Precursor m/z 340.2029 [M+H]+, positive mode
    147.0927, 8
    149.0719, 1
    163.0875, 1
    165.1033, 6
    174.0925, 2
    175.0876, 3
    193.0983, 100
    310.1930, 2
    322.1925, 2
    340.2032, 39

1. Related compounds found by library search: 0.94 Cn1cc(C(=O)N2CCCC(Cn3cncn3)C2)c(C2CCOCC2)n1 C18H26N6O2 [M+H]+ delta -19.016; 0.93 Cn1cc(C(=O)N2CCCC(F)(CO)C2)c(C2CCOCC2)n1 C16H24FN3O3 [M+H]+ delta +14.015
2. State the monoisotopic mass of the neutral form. 339.1947
3. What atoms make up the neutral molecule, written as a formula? C20H25N3O2
4. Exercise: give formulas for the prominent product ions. 193.0983 C10H13N2O2+; 165.1033 C9H13N2O+; 147.0927 C9H11N2+
5. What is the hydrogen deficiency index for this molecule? 10
6. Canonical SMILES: CC1c2ccccc2CCN1C(=O)c1cn(C)nc1C1CCOCC1
7. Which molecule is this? 1-methyl-2-[1-methyl-3-(oxan-4-yl)-1H-pyrazole-4-carbonyl]-1,2,3,4-tetrahydroisoquinoline
8. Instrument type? Bruker timsTOF Pro 2
9. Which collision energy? 20 eV
10. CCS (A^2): 180.7
